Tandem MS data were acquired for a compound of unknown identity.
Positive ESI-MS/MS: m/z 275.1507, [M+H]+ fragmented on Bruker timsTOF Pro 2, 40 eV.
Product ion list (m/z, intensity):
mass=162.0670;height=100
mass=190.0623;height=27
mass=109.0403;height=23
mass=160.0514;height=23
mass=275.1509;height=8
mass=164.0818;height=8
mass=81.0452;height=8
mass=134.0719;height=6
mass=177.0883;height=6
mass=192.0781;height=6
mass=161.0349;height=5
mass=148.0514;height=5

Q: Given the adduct [M+H]+, what is the neutral mass? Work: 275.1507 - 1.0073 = 274.1434 Da.
How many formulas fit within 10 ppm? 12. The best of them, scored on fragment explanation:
C6H20ClFN8O +0.6 ppm, 23%
C14H18N4O2 +1.6 ppm, 97%
C12H23N2O3P -4.4 ppm, 29%
C9H19ClN8 +4.8 ppm, 91%
The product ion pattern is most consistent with C14H18N4O2 (mass error +1.6 ppm, RDBE 8).
Annotated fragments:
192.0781 C9H10N3O2+, loss of C5H9N
190.0623 C9H8N3O2+, loss of C5H11N
164.0818 C8H10N3O+, loss of C6H9NO
162.0670 C8H8N3O+, loss of C6H11NO
161.0349 C8H5N2O2+, loss of C6H14N2
160.0514 C8H6N3O+, loss of C6H13NO
134.0719 C7H8N3+, loss of C7H11NO2
Fragment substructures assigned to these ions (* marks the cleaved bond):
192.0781 *C(=O)c1c(C)nc2ccc(OC)nn12
190.0623 *C(=O)c1c(C)nc2ccc(OC)nn12
164.0818 *c1c(C)nc2ccc(OC)nn12
162.0670 *c1c(C)nc2ccc(OC)nn12
We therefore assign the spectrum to C=C(C)CN(C)C(=O)c1c(C)nc2ccc(OC)nn12, a compound of formula C14H18N4O2.
